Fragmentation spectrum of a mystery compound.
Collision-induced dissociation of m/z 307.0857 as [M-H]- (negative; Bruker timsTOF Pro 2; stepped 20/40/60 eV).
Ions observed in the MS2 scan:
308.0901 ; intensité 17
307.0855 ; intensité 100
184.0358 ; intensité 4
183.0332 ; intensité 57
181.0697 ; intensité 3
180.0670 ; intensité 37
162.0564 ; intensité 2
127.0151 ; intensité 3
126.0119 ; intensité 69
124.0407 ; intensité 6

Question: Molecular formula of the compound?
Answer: C15H17ClN2O3
Question: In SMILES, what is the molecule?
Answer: c1(NC(=O)CNC(=O)C2CC3CCC2O3)ccc(Cl)cc1
